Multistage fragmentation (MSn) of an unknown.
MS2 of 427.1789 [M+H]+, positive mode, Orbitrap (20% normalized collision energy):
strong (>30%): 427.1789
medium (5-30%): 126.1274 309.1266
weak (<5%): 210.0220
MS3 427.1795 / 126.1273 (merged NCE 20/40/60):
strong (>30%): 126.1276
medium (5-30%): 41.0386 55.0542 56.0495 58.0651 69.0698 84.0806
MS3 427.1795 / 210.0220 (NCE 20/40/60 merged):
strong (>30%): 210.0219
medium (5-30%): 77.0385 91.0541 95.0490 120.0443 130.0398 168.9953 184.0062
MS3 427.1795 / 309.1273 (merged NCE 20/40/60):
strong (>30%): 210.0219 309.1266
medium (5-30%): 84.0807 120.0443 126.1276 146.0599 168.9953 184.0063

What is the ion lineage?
C22H27N4O3S+, minus C14H11N3O3S gives C8H16N+
Q: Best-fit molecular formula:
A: C22H26N4O3S
Q: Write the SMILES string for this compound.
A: CC1CCN(CCNS(=O)(=O)c2ccccc2-c2nc(-c3ccccc3)no2)CC1
Q: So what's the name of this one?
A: N-[2-(4-METHYLPIPERIDIN-1-YL)ETHYL]-2-(3-PHENYL-1,2,4-OXADIAZOL-5-YL)BENZENE-1-SULFONAMIDE
